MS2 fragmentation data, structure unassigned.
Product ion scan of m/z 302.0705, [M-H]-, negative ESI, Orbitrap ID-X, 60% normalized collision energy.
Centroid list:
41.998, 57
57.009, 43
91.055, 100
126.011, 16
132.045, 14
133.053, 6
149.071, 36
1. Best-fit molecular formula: C15H14ClN3O2
2. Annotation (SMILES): O=C(Cc1ccccc1)NNC(=O)Nc1cccc(Cl)c1
